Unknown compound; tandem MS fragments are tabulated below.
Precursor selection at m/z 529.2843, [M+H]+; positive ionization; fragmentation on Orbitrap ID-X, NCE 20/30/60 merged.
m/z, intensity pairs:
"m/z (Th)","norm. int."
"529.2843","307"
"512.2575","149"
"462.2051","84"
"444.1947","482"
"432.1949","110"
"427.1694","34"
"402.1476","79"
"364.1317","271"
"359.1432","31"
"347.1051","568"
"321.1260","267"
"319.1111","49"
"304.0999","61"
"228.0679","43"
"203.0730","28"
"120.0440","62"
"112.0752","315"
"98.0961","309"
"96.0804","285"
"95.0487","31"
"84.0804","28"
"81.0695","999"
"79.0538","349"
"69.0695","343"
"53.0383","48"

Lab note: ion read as [M+H]+, so M = 529.2843 - 1.0073 = 528.2770 Da.
Of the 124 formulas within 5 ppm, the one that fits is C29H33FN8O (+1.7 ppm, RDBE 17).
So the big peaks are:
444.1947 C24H23FN7O+, loss of piperidine (C5H11N)
347.1051 C18H12FN6O+, loss of C11H22N2
321.1260 C17H14FN6+, loss of C12H20N2O
112.0752 C6H10NO+, loss of C23H24FN7
98.0961 C6H12N+, loss of C23H22FN7O
96.0804 C6H10N+, loss of C23H24FN7O
81.0695 C6H9+, loss of C23H25FN8O
79.0538 C6H7+, loss of C23H27FN8O
69.0695 C5H9+, loss of C24H25FN8O
Structural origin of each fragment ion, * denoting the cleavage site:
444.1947 *C(=O)c1ccc(Nc2nc(NC3CCC(N)CC3)nc3c2ncn3-c2cccc(F)c2)cc1
347.1051 *Nc1nc(Nc2ccc(C(*)=O)cc2)c2ncn(-c3cccc(F)c3)c2n1
112.0752 *C(=O)N1CCCCC1
98.0961 *C1CCC(N)CC1
Matched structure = Purfalcamine, C29H33FN8O, NC1CCC(Nc2nc(Nc3ccc(C(=O)N4CCCCC4)cc3)c3ncn(-c4cccc(F)c4)c3n2)CC1
